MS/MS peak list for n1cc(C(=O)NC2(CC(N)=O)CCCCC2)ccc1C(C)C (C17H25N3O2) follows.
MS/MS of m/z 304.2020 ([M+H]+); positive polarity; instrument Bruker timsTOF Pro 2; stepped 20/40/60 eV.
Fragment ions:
<pre>
123.0813:16
148.0762:16
149.0718:46
150.0790:30
165.1030:59
245.1656:45
287.1757:16
304.2026:100
</pre>
